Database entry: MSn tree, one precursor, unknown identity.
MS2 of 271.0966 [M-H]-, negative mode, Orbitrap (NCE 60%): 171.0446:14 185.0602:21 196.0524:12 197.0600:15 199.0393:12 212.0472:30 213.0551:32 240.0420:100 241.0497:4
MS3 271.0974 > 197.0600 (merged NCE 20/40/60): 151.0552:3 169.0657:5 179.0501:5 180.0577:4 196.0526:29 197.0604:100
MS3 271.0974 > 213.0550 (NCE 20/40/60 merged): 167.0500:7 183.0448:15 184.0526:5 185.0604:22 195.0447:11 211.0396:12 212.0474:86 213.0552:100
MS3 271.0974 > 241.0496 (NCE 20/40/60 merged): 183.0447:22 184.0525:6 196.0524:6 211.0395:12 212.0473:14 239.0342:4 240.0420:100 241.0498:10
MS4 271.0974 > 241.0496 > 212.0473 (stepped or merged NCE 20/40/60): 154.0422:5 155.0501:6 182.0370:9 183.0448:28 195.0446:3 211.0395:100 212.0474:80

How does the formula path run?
C16H15O4- -(C3H6O2)-> C13H9O2-
C16H15O4- -(C3H6O)-> C13H9O3-
C16H15O4- -(C2H6)-> C14H9O4- -(CHO)-> C13H8O3-
Q: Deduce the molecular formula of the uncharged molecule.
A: C16H16O4
Q: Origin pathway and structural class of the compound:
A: Shikimates and Phenylpropanoids / Stilbenoids / Monomeric stilbenes
Q: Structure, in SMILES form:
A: COc1cc(C=Cc2ccc(O)c(O)c2)cc(OC)c1
Q: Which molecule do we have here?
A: 3'-Hydroxypterostilbene
Q: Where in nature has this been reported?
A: Sphaerophysa salsula
